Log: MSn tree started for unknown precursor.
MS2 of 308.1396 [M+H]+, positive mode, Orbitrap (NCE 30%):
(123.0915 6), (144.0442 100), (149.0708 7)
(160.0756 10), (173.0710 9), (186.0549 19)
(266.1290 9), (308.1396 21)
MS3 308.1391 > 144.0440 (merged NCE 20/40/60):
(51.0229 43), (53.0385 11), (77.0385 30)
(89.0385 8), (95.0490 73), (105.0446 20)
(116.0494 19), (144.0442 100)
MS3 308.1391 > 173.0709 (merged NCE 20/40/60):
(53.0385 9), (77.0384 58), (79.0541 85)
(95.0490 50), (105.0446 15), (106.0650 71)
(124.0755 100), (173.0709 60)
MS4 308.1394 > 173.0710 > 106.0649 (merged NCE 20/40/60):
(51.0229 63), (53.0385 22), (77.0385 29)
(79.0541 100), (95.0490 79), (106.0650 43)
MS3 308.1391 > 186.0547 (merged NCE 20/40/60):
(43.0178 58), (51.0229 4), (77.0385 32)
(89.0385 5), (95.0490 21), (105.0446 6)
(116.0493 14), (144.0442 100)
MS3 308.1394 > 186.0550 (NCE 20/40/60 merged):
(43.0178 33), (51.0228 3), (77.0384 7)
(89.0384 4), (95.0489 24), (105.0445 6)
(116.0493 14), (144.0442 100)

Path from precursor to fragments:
C18H18N3O2+ -(C9H12N2O)-> C9H6NO+
C18H18N3O2+ -(C8H9NO)-> C10H9N2O+ -(C3HNO)-> C7H8N+
C18H18N3O2+ -(C7H10N2)-> C11H8NO2+
C18H18N3O2+ -(C7H10N2)-> C11H8NO2+
{"formula": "C18H17N3O2", "smiles": "Cc1cc(C)nc(NC(=O)c2c(-c3ccccc3)noc2C)c1"}
